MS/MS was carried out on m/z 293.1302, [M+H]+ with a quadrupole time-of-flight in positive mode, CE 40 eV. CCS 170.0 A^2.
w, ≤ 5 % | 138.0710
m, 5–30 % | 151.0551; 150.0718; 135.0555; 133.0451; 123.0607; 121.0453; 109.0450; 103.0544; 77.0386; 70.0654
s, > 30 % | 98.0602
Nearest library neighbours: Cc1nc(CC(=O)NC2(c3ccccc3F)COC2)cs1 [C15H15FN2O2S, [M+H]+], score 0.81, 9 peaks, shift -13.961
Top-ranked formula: C15H17FN2O3
Formula, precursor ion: C15H18FN2O3+
Anyone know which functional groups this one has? amide, lactam, benzene ring, aryl fluoride
SMILES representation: CN1C(=O)CCC1C(=O)NC1(c2ccccc2F)COC1
